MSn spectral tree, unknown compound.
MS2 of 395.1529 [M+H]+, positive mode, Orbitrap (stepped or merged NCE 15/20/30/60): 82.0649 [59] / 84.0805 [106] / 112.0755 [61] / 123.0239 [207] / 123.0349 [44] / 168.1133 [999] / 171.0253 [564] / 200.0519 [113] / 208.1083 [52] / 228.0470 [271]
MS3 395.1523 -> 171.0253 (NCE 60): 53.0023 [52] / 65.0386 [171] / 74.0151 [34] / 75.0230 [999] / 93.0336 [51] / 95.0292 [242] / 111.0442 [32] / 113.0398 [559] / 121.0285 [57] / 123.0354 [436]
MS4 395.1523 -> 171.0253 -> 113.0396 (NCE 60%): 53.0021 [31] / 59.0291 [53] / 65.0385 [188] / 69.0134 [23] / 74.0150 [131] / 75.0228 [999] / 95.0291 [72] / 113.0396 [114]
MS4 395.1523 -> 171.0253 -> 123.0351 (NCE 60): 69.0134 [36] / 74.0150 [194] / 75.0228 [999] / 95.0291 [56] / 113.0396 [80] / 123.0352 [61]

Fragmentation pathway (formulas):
C18H21F2N4O4+ -(C10H16N4O2)-> C8H5F2O2+
Elemental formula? C18H20F2N4O4
Proposed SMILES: Cc1noc(C2CCN(C(=O)CNC(=O)c3ccccc3OC(F)F)CC2)n1
Name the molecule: 2-(difluoromethoxy)-N-{2-[4-(3-methyl-1,2,4-oxadiazol-5-yl)piperidin-1-yl]-2-oxoethyl}benzamide
